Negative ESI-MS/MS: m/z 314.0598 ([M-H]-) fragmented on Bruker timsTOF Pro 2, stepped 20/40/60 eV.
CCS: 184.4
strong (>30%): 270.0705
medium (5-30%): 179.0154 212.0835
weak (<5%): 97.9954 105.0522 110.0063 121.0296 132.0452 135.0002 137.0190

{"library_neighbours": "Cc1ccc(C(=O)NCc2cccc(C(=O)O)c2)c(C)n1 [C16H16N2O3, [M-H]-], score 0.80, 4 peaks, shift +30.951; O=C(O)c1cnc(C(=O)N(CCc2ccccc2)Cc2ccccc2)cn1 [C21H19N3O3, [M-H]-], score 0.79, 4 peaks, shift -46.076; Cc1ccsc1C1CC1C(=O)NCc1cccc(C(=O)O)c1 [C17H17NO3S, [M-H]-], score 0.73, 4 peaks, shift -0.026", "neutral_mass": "315.0678", "formula": "C15H13N3O3S", "neutral_losses": "CO2 (carbon dioxide) to 270.0705", "groups": "carboxylic acid, amide, benzene ring, imidazole, thiazole", "smiles": "O=C(Cc1cn2ccsc2n1)NC(C(=O)O)c1ccccc1"}
